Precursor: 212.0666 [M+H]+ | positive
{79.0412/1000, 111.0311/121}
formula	C8H9N3O4
precursor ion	C8H10N3O4+
fragments	79.0412 C5H5N+
class	Organoheterocyclic compounds > Pyridines and derivatives > Pyridinecarboxylic acids and derivatives
smiles	O(CCNC(=O)c1cccnc1)[N+](=O)[O-]
name	Nicorandil
instrument	Orbitrap ID-X
collision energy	NCE 60%
